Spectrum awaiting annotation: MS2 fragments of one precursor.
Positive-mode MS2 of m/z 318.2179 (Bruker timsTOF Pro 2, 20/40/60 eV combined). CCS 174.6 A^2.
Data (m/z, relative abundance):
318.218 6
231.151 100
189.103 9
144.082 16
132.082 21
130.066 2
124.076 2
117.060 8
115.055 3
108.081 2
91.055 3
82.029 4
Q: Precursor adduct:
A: [M+H]+
Q: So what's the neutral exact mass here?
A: 317.2103
Q: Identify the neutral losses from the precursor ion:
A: C4H9NO (morpholine) to 231.151
Q: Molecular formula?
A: C18H27N3O2
Q: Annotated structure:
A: CC(C)N1CCC(Nc2ccccc2CN2CCOCC2)C1=O
